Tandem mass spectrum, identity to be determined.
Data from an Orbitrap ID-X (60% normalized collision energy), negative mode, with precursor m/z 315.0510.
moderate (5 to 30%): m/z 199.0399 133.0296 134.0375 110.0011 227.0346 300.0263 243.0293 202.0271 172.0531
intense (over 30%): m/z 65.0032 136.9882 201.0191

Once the [M-H]- adduct is accounted for, M = 315.0510 + 1.0073 = 316.0583 Da.
Candidates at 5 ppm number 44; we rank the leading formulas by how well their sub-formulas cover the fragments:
C16H12O7 -0.1 ppm, 100%
C14H14F2O4S +0.6 ppm, 100%
C10H13N4O6P +3.2 ppm, 100%
C8H15F2N4O3PS +3.9 ppm, 100%
C11H13ClN4O5 +2.6 ppm, 90%
Equal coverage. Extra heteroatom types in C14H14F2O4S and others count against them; C16H12O7 stands (-0.1 ppm, RDBE 11).
Sub-formulas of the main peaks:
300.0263 C15H8O7-, loss of a methyl radical (CH3)
134.0375 C8H6O2-, loss of C8H5O5
133.0296 C8H5O2-, loss of C8H6O5
Putative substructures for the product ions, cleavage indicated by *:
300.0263 *Oc1c(O)cc2oc(-c3ccc(O)c(O)c3)cc(=O)c2c1O
Class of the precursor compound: Flavonoids / O-methylated flavonoids
In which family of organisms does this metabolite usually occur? Asteraceae
Hit: 6-Methoxyluteolin, C16H12O7, COc1c(O)cc2oc(-c3ccc(O)c(O)c3)cc(=O)c2c1O
